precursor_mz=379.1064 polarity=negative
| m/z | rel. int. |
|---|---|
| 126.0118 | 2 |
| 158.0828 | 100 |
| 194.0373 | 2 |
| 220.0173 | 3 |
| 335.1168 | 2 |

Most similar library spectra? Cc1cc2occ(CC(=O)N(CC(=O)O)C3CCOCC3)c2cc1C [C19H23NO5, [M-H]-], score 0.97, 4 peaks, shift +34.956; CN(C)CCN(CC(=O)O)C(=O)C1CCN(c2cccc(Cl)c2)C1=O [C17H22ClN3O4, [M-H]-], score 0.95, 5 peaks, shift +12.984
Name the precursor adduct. [M-H]-
What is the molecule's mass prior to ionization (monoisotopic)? 380.1139
Which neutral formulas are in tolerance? C17H21N2O6P (-0.1 ppm), C18H21ClN2O5 (-0.6 ppm), C12H13F5N8O (+1.1 ppm), C20H20N4S2 (+1.9 ppm); 151 CHNOPSFCl formulas within 10 ppm
MolecularFormula: C18H21ClN2O5
Write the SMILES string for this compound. O=C(O)CN(C(=O)C1CCN(c2ccc(Cl)cc2)C1=O)C1CCOCC1
Which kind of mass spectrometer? Bruker timsTOF Pro 2
Which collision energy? 40 eV
Collision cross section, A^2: 196.9
